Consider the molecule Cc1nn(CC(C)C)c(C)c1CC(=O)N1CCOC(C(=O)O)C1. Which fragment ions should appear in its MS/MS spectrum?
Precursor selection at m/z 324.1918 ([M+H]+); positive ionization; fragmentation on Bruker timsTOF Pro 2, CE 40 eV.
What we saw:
S, 30-100%: 109.0768 [C6H9N2+]
M, 5-30%: 165.1393 [C10H17N2+], 137.0717 [C7H9N2O+], 268.1292 [C12H18N3O4+], 324.1921 [C16H26N3O4+], 86.0602 [C4H8NO+], 132.0665 [C5H10NO3+]
W, 0-5%: 160.0615 [C6H10NO4+]
Collision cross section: 178.3
